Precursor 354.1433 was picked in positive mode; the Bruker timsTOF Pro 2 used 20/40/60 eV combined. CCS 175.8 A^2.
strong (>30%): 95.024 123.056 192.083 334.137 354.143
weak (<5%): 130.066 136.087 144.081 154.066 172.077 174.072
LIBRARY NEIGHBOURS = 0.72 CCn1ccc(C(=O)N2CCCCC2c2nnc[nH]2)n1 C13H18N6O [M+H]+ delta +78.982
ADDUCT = [M+H]+
CANDIDATE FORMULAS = C15H23F3NO3P (-2.1 ppm), C17H18F3N3O2 (+2.6 ppm), C17H21F2N3OS (-3.7 ppm), C8H22ClF2N7O4 (-8.4 ppm); 66 CHNOPSFCl formulas within 10 ppm
FORMULA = C17H18F3N3O2
PRECURSOR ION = C17H19F3N3O2+
FRAGMENTS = 334.137 C17H18F2N3O2+, 144.081 C10H10N+, 95.024 C4H3N2O+
SMILES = CCn1cc(C(=O)N2CC(O)CC2c2ccccc2C(F)(F)F)cn1
